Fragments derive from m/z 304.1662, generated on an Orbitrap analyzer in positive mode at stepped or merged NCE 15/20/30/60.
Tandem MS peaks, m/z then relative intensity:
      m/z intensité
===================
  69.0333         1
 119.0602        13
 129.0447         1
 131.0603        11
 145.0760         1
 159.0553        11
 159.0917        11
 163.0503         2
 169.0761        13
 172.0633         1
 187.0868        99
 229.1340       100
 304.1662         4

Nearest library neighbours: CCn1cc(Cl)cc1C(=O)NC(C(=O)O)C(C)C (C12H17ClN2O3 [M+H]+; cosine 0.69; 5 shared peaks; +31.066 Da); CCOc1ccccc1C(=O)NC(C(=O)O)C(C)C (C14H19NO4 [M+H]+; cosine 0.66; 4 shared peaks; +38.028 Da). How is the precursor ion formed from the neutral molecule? [M+H]+. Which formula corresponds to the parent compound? C16H21N3O3. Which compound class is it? Benzodiazines. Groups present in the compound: carbamate, benzene ring. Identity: Bamaquimast. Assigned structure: CCCn1c(=O)c(CCCOC(=O)NC)nc2ccccc21.
